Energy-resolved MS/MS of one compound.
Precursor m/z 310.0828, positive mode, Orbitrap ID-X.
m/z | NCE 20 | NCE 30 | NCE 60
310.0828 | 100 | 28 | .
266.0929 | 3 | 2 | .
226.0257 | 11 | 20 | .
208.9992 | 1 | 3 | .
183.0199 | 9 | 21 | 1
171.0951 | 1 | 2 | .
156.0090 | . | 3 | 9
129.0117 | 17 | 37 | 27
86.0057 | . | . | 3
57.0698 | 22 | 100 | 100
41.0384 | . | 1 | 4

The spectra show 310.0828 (C11H15F3N3O2S+) as the strongest signal at low energy, with 57.0698 (C4H9+) taking its place at high energy.
The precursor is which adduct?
[M+H]+
Top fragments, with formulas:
226.0257 C6H7F3N3OS+; 183.0199 C5H6F3N2S+; 129.0117 C4H5N2OS+; 57.0698 C4H9+
Which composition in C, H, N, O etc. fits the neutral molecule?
C11H14F3N3O2S
Translate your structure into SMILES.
CC(C)(C)C(=O)NC1(C(F)(F)F)N=C2SCCN2C1=O
